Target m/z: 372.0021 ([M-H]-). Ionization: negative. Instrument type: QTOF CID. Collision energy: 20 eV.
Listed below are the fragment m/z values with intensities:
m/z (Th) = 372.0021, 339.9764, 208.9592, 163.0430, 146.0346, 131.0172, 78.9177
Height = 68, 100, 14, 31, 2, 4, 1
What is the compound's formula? C13H16BrN3O3S. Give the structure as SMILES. COC(CS(=O)(=O)Nc1ncc2[nH]ccc2c1Br)C1CC1. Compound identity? N-{4-bromo-1H-pyrrolo[2,3-c]pyridin-5-yl}-2-cyclopropyl-2-methoxyethane-1-sulfonamide.
